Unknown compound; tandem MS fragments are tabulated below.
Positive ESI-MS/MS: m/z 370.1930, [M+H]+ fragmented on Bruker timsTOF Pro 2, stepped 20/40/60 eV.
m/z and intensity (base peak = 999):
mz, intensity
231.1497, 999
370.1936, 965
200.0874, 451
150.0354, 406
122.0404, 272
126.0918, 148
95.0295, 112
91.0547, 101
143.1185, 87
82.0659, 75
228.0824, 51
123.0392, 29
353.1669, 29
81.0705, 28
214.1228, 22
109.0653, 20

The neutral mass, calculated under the [M+H]+ assumption, is 370.1930 - 1.0073 = 369.1857 Da.
Of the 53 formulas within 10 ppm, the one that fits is C21H24FN3O2 (+1.3 ppm, RDBE 11).
Going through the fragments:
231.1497 C14H19N2O+, loss of C7H6FNO
200.0874 C13H11FN+, loss of C8H14N2O2
150.0354 C8H5FNO+, loss of C13H20N2O
126.0918 C7H12NO+, loss of C14H13FN2O
122.0404 C7H5FN+, loss of C14H20N2O2
Annotation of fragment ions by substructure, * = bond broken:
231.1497 *C(c1ccccc1)N1CCC(CC(N)=O)CC1
150.0354 *C(*)C(=O)Nc1ccc(F)cc1
With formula C21H24FN3O2, the structure that explains the spectrum is C(C(=O)Nc1ccc(F)cc1)(c1ccccc1)N1CCC(CC(N)=O)CC1.
